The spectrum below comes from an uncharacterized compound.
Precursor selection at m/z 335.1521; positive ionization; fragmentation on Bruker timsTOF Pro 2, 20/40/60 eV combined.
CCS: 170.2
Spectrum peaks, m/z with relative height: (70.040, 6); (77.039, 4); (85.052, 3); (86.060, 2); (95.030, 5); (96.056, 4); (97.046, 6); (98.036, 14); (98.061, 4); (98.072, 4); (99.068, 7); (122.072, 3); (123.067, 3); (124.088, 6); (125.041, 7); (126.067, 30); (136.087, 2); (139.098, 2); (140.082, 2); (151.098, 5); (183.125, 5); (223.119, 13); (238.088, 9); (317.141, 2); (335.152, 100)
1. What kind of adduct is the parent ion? [M+H]+
2. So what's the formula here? C16H19FN4O3
3. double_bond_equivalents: 9
4. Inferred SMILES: CCn1cnnc1C1CN(C(=O)COc2ccccc2F)CCO1
